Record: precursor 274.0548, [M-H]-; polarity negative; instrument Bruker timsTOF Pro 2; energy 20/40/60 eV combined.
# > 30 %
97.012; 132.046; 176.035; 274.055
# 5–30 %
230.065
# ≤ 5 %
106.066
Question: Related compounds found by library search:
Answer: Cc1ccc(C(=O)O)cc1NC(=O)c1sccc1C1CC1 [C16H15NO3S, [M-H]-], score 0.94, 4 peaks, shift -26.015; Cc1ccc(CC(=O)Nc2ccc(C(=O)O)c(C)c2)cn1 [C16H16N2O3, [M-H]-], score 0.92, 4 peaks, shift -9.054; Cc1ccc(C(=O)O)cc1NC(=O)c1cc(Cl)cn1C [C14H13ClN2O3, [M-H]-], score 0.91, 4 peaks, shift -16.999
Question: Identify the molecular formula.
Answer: C14H13NO3S
Question: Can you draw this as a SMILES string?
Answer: Cc1ccc(C(=O)Nc2ccc(C(=O)O)c(C)c2)s1
